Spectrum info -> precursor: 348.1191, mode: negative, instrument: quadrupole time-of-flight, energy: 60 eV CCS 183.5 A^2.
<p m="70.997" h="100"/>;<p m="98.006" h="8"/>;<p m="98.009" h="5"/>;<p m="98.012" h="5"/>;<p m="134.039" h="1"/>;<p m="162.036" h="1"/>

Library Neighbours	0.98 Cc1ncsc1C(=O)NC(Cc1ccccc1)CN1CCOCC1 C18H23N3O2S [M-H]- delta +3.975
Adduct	[M-H]-
Neutral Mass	349.1260
Candidate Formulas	C17H20FN3O2S (+1.0 ppm), C9H25ClN5O5P (-5.2 ppm), C11H19N5O8 (+8.6 ppm); 74 CHNOPSFCl formulas within 10 ppm
Formula	C17H20FN3O2S
Precursor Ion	C17H19FN3O2S-
Smiles	O=C(NCC(c1ccc(F)cc1)N1CCOCC1)c1scnc1C
